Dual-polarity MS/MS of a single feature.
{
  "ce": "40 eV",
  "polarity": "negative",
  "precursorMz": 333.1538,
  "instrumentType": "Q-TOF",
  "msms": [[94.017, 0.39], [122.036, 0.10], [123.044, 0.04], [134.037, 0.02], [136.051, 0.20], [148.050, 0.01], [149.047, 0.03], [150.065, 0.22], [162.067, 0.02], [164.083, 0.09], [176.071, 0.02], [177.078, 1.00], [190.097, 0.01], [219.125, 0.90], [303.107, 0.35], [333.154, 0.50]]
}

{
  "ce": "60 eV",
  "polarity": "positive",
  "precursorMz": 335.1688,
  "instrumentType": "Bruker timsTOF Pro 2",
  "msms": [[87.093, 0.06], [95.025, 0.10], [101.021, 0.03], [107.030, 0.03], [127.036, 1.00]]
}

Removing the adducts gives 334.1611 from 333.1538 as [M-H]-; 334.1615 from 335.1688 as [M+H]+.
- Give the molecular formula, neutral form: C17H20F2N4O
- Fragmentation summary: from the [M-H]- precursor, 303.107 C15H13F2N4O-, 219.125 C11H15N4O-, 177.078 C8H9N4O-, 136.051 C6H6N3O-, 94.017 C4H2N2O-
- Candidate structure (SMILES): CCC(c1ccc(F)cc1F)N1CCN(C(=O)c2cn[nH]c2)CC1
